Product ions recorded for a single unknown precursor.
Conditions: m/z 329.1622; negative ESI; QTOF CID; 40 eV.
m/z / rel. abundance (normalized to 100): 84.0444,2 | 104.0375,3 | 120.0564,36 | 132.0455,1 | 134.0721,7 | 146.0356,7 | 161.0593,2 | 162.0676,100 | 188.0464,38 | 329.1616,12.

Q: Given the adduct [M-H]-, what is the neutral mass? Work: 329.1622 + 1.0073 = 330.1695 Da.
40 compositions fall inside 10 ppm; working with C17H22N4O3 (+0.9 ppm; RDBE 9).
Which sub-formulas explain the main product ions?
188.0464 C9H6N3O2-, loss of C8H15NO
162.0676 C8H8N3O-, loss of C9H13NO2
146.0356 C7H4N3O-, loss of C10H17NO2
134.0721 C7H8N3-, loss of C10H13NO3
120.0564 C6H6N3-, loss of C11H15NO3
The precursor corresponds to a C17H22N4O3 species with structure Cc1ccc(-c2cc(NC(=O)C(C(C)C)N3CCCC3=O)[nH]n2)o1.
